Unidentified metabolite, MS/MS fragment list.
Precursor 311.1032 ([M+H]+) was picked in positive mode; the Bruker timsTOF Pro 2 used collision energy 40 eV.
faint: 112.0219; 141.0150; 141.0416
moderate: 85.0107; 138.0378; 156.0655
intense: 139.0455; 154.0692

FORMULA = C15H16F2N2OS
SMILES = CC(C)c1nc(C(C)NC(=O)c2cccc(F)c2F)cs1
NAME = 2,3-difluoro-N-{1-[2-(propan-2-yl)-1,3-thiazol-4-yl]ethyl}benzamide
